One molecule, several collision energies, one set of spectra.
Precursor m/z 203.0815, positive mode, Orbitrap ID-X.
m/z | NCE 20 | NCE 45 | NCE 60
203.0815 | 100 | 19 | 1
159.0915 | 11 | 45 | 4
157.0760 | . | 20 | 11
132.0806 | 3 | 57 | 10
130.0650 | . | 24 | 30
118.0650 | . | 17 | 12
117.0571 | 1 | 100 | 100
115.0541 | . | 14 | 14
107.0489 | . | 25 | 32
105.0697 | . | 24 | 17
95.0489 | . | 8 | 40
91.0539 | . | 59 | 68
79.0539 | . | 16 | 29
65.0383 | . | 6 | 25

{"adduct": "[M+H]+", "fragments": "159.0915 C10H11N2+, 157.0760 C10H9N2+, 107.0489 C7H7O+, 95.0489 C6H7O+, 91.0539 C7H7+, 79.0539 C6H7+", "formula": "C11H10N2O2", "smiles": "Cc1cc(C(=O)O)ccc1-n1cccn1", "name": "3-methyl-4-(1H-pyrazol-1-yl)benzoic acid"}
